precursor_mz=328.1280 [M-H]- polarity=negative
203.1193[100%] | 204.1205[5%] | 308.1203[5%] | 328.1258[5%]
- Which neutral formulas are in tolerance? C15H18F3N3O2 (+0.5 ppm), C17H22ClF2NO (-1.6 ppm), C18H20FN3S (-2.8 ppm), C9H23N5O6S (-4.9 ppm), C8H15F4N9O (+5.2 ppm); 48 CHNOPSFCl formulas within 10 ppm
- Which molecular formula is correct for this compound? C15H18F3N3O2
- Annotate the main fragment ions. 308.1203 C15H16F2N3O2-; 203.1193 C12H15N2O-
- Which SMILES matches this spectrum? O=C(CN1CCC(c2ccccc2)C1)NC(=O)NCC(F)(F)F
- Assigned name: 1-[2-(3-phenylpyrrolidin-1-yl)acetyl]-3-(2,2,2-trifluoroethyl)urea
- Instrument: Bruker timsTOF Pro 2
- Energy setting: 20 eV
- CCS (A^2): 176.2
